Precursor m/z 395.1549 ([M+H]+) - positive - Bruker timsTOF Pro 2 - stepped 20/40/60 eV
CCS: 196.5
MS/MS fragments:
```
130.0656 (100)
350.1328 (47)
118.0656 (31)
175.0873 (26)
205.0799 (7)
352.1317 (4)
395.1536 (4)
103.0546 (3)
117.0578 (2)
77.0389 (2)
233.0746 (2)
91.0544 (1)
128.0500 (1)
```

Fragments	350.1328 C20H20N3OS+; 205.0799 C11H13N2S+; 175.0873 C10H11N2O+; 130.0656 C9H8N+; 118.0656 C8H8N+
Formula	C21H22N4O2S
Groups	amide; aniline nitrogen; nitrile; benzene ring; thiophene
Smiles	C1c2ccccc2N(CC(=O)Nc2sc3c(c2C#N)CCCCC3)C1C(N)=O
